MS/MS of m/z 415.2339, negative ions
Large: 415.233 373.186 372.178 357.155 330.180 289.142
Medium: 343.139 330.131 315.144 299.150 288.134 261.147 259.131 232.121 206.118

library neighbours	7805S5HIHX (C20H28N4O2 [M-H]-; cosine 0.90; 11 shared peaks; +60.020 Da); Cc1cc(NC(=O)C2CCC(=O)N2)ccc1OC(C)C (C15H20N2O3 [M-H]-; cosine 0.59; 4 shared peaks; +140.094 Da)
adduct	[M-H]-
neutral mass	416.2424
formula	C22H32N4O4
precursor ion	C22H31N4O4-
neutral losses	C3H6 (propene) to 373.186
smiles	C(CC)n1c(=O)n(CCC)c(=O)c2[nH]c(C34CCC(CCC(=O)O)(CC3)CC4)nc21
name	Tonapofylline
instrument	Orbitrap ID-X
collision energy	60% (normalized)
